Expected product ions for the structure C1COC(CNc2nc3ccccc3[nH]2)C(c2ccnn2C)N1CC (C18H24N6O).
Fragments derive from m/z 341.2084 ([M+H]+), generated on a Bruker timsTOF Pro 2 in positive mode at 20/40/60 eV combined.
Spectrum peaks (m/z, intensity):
big peaks (over 30%)	125.072 146.072 341.209
mid-size peaks (5 to 30%)	118.053 119.061 126.092 196.145
small peaks (up to 5%)	129.045
CCS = 181.8
